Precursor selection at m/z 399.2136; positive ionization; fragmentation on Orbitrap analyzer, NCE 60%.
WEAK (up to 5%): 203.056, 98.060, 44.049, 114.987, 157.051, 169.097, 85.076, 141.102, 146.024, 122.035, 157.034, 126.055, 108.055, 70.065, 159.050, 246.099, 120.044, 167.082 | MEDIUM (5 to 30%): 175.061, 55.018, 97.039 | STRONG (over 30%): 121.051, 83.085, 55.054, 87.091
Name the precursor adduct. [M+H]+
Which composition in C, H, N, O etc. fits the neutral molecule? C20H26N6O3
Annotate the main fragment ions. 203.056 C9H7N4O2+; 175.061 C8H7N4O+; 121.051 C5H5N4+; 97.039 C4H5N2O+; 87.091 C4H11N2+; 83.085 C6H11+; 55.054 C4H7+; 55.018 C3H3O+
Q: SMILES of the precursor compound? O=C(CCc1nc(-c2ncccn2)no1)N1CCN(C(=O)C2CCCCC2)CC1
